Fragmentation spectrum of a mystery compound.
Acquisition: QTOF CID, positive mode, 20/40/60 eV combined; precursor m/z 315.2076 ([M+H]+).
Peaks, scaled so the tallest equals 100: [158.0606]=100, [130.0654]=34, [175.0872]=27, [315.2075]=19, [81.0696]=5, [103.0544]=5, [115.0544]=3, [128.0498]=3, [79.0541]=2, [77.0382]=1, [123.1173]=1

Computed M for [M+H]+: 315.2076 - 1.0073 = 314.2003
Neutral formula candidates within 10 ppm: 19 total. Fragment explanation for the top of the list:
C10H28FN6O2P +2.5 ppm, 71%
C19H26N2O2 +2.8 ppm, 96%
C14H27ClN6 +5.6 ppm, 71%
Of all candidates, C19H26N2O2 explains the product ions best (+2.8 ppm, RDBE 8).
Going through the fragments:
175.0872 C10H11N2O+, loss of C9H16O
158.0606 C10H8NO+, loss of C9H19NO
130.0654 C9H8N+, loss of C10H19NO2
128.0498 C9H6N+, loss of C10H21NO2
81.0696 C6H9+, loss of C13H18N2O2
Portions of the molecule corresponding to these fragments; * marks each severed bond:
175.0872 *NCc1cc2ccccc2nc1O
158.0606 *Cc1cc2ccccc2nc1O
130.0654 *c1cc2ccccc2nc1*
128.0498 *c1cc2ccccc2nc1*
Top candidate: 3-{[(2-cyclohexyl-1-hydroxypropan-2-yl)amino]methyl}quinolin-2-ol, C19H26N2O2, SMILES CC(CO)(NCc1cc2ccccc2nc1O)C1CCCCC1
Isomers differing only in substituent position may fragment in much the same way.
